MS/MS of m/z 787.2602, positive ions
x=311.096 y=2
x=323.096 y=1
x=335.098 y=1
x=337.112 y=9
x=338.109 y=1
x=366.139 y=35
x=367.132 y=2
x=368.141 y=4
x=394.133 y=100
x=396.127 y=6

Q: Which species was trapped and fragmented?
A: [2M+H]+
Q: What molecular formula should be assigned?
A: C20H19N5O2S
Q: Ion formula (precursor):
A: C40H39N10O4S2+
Q: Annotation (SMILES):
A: N1CCN(c2ccc(NC(=O)c3csc(Cc4ccccc4)n3)cn2)CC1=O
Q: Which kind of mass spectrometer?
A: Bruker timsTOF Pro 2
Q: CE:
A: 20/40/60 eV combined
Q: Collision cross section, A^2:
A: 284.7
